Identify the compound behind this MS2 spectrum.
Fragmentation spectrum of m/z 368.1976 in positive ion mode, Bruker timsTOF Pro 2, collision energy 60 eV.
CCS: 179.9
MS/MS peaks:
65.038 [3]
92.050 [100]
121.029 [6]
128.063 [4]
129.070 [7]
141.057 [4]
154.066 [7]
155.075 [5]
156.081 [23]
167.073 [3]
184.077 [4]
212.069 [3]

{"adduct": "[M+H]+", "formula": "C21H25N3O3", "groups": "amide, tertiary amine, benzene ring, pyridine, morpholine, pyrrolidine", "smiles": "O=C(c1cccc(OCc2cccnc2)c1)N1CCC(N2CCOCC2)C1", "name": "4-(1-{3-[(pyridin-3-yl)methoxy]benzoyl}pyrrolidin-3-yl)morpholine"}
